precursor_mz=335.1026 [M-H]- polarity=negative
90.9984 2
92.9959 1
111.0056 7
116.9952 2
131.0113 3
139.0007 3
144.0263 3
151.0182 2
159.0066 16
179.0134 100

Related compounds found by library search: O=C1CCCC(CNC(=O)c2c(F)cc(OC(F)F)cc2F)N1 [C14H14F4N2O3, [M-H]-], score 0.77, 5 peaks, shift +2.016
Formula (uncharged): C14H16F4N2O3
Key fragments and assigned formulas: 159.0066 C7H2F3O-
Contained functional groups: amide; benzene ring; trifluoromethyl; aryl fluoride
Please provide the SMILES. C(Oc1ccc(F)c(C(F)(F)F)c1)C(=O)NC(C)C(=O)N(C)C
MS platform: Bruker timsTOF Pro 2
Which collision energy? 60 eV
Collision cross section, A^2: 171.3
